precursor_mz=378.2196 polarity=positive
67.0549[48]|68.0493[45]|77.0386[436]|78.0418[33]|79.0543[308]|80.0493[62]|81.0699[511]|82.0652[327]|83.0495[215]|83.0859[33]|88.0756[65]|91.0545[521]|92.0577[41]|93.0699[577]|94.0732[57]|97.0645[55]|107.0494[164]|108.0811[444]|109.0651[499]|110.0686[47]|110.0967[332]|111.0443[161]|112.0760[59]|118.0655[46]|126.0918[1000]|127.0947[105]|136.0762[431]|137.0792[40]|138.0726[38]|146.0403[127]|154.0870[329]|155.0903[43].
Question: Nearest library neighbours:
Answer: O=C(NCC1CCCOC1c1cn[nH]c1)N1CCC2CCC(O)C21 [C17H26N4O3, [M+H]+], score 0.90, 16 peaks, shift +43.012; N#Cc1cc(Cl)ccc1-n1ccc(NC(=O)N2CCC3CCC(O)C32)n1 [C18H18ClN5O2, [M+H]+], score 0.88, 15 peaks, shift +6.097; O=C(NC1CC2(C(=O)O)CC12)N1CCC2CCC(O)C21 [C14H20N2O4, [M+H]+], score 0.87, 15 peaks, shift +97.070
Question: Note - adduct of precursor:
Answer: [M+H]+
Question: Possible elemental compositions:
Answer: C20H28FN3O3 (+2.3 ppm), C18H30F3N3S (+2.8 ppm), C15H31N5O4S (+7.0 ppm), C18H27F4N3O (+8.7 ppm), C17H30ClF2N5 (-9.2 ppm); 43 CHNOPSFCl formulas within 10 ppm
Question: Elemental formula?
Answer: C20H28FN3O3
Question: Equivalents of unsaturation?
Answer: 8
Question: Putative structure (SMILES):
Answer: O=C(NCC(c1ccc(F)cc1)N1CCOCC1)N1CCC2CCC(O)C21
Question: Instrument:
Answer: Bruker timsTOF Pro 2
Question: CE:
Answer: 60 eV
Question: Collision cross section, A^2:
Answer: 191.0
